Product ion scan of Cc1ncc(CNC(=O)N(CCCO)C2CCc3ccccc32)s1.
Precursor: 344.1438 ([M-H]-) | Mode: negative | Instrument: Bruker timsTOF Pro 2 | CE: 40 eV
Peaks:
111.987:100, 98.007:49, 127.033:25, 93.047:3, 115.053:3, 130.065:2
Collision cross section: 185.9
